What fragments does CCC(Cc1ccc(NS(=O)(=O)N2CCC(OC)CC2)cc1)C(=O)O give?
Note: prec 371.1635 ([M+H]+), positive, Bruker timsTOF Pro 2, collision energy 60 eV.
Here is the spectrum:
134.0617 999
189.0370 878
106.0661 692
84.0568 391 C5H8O+
120.0811 381 C8H10N+
132.0634 324
146.0961 286 C10H12N+
159.0999 269
